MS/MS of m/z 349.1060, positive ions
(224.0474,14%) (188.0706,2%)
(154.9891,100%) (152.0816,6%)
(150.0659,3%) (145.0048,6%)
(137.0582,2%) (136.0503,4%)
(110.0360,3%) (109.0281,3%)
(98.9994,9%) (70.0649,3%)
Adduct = [M+H]+
Formula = C16H17ClN4O3
Smiles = COc1cc(N2CCN(C(=O)c3cc(O)ccc3Cl)CC2)ncn1
Instrument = Orbitrap ID-X
Collision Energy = 60% (normalized)
